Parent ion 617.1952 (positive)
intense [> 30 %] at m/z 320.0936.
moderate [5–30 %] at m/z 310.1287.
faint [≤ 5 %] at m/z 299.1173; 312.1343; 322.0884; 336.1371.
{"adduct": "[2M+Na]+", "neutral_mass": "297.1035", "formula": "C14H19NO4S", "instrument": "Bruker timsTOF Pro 2", "collision_energy": "20 eV", "ccs": "233.6"}
